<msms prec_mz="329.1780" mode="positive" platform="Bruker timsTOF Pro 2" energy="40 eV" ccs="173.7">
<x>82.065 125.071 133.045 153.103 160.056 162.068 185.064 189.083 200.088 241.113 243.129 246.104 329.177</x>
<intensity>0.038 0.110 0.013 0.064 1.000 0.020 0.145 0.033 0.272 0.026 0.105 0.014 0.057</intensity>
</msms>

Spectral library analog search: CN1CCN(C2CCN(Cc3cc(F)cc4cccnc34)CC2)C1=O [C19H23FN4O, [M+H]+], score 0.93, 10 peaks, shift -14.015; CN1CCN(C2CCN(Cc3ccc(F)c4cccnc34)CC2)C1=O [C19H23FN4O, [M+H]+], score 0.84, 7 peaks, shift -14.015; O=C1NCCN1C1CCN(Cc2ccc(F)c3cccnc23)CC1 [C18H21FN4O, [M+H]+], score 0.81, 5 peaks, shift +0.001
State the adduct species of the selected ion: [M+H]+
Formula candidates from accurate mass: C18H21FN4O (+2.4 ppm), C21H20N4 (+5.9 ppm), C15H27F3O2S (+7.1 ppm), C20H24O4 (+9.9 ppm); 40 CHNOPSFCl formulas within 10 ppm
Formula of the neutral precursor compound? C18H21FN4O
Formula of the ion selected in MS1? C18H22FN4O+
Please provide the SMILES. O=C1NCCN1C1CCN(Cc2cc(F)cc3cccnc23)CC1
